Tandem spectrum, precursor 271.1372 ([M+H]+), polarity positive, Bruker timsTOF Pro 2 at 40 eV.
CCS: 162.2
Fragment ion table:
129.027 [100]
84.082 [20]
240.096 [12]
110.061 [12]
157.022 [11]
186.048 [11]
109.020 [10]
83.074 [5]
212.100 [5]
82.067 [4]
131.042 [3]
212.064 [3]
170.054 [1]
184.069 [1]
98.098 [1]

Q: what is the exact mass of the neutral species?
270.1292
Parent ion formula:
C12H17F2N4O+
Elemental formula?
C12H16F2N4O
Detected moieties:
amide, secondary amine, piperidine, pyrimidine
Structure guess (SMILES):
C(F)(F)c1cc(C(=O)N2CCCC(NC)C2)ncn1
Record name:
1-[6-(difluoromethyl)pyrimidine-4-carbonyl]-N-methylpiperidin-3-amine
